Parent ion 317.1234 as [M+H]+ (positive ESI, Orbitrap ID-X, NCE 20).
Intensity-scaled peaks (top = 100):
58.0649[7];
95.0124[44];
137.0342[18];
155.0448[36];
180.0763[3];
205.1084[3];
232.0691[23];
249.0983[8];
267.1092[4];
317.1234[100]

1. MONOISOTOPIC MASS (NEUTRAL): 316.1172
2. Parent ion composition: C15H17N4O4+
3. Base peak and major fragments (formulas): 249.0983 C11H13N4O3+, 137.0342 C6H5N2O2+, 95.0124 C5H3O2+
4. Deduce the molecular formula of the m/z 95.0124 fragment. C5H3O2+
5. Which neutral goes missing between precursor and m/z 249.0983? C4H4O
6. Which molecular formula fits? C15H16N4O4
7. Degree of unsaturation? 10
8. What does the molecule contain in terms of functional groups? amide; piperazine; furan
9. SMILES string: C1CN(C(=O)c2ccco2)CCN1C(=O)c1ccc(=O)n(C)n1
